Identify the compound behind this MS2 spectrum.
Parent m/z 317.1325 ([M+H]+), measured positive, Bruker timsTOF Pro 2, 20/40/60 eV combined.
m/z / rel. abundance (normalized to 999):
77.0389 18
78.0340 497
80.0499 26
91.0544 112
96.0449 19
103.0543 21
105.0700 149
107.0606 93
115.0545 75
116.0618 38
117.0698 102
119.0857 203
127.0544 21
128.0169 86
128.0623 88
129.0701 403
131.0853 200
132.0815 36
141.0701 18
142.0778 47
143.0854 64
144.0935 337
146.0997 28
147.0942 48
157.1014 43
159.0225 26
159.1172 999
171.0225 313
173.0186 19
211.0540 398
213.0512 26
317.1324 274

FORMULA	C17H20N2O2S
GROUPS	sulfonamide; benzene ring; pyridine; pyrrolidine
SMILES	c1cc(C)cc(C)c1C1CCN(S(=O)(=O)c2ccccn2)C1
NAME	2-{[3-(2,4-dimethylphenyl)pyrrolidin-1-yl]sulfonyl}pyridine
